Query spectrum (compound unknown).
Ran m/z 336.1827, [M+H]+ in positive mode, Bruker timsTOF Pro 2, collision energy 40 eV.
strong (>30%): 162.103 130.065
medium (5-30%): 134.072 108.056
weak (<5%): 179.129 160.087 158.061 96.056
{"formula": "C19H21N5O", "groups": "amide, benzene ring, indole, piperidine, pyrimidine", "smiles": "O=C(Cc1c[nH]c2ccccc12)NC1CCCN(c2ncccn2)C1"}
